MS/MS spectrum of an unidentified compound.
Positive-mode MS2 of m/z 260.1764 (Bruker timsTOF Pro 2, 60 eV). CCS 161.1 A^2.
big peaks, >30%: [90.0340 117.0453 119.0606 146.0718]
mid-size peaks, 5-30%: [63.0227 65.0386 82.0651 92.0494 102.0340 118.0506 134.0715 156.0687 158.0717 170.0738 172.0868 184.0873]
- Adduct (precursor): [M+H]+
- Which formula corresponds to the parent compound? C15H21N3O
- Propose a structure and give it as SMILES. Cc1ccnc(N2CCC(CO)(C(C)C)C2)c1C#N
